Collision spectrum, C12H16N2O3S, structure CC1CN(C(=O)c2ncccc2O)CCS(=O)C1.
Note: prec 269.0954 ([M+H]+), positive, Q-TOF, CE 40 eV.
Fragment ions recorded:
peaks:
  74.007: 8.3  # C2H4NS+
  87.027: 8.6  # C4H7S+
  94.029: 100.0  # C5H4NO+
  101.043: 8.6  # C5H9S+
  104.054: 4.8  # C4H10NS+
  105.037: 8.8  # C4H9OS+
  112.040: 4.9
  122.024: 22.1  # C6H4NO2+
  130.069: 53.2  # C6H12NS+
  148.080: 5.5  # C6H14NOS+
  165.067: 8.7  # C8H9N2O2+
  178.075: 4.1  # C9H10N2O2+
